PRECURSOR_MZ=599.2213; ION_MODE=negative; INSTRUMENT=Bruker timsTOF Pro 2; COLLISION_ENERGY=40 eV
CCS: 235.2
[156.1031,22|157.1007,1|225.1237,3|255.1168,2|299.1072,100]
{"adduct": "[2M-H]-", "formula": "C13H20N2O4S", "smiles": "O=C(O)CCC1CCCCN1C(=O)CN1CSCC1=O"}
